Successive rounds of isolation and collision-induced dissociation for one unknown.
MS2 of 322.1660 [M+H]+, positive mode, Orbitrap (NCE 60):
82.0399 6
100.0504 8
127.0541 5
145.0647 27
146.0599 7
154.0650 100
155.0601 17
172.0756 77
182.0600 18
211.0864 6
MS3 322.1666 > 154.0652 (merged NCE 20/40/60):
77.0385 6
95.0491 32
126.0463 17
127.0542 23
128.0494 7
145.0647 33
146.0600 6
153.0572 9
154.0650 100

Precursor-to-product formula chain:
C18H20N5O+ -(C7H12N4O)-> C11H8N+
Provide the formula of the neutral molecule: C18H19N5O
Propose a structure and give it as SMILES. c1ccccc1-c1cncc(C(=O)NCc2ncnn2C(C)C)c1
